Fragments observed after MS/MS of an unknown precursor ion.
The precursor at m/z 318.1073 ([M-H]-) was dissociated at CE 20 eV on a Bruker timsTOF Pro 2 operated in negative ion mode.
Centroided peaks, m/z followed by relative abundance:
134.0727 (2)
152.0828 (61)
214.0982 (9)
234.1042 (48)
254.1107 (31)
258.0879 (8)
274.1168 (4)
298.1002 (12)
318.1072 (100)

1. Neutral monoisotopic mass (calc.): 319.1144
2. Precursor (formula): C13H15F3N3O3-
3. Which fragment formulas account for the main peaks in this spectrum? 298.1002 C13H14F2N3O3-, 254.1107 C12H14F2N3O-, 234.1042 C12H13FN3O-, 214.0982 C12H12N3O-, 152.0828 C7H10N3O-
4. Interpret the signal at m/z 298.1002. C13H14F2N3O3-
5. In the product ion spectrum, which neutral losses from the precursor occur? FH (hydrogen fluoride) to 298.1002
6. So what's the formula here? C13H16F3N3O3
7. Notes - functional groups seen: carboxylic acid, amide, pyrrolidine, pyrazole, trifluoromethyl
8. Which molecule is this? (3S,4S)-1-[5-(propan-2-yl)-1H-pyrazole-3-carbonyl]-4-(trifluoromethyl)pyrrolidine-3-carboxylic acid
9. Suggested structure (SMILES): n1[nH]c(C(C)C)cc1C(=O)N1CC(C(=O)O)C(C(F)(F)F)C1
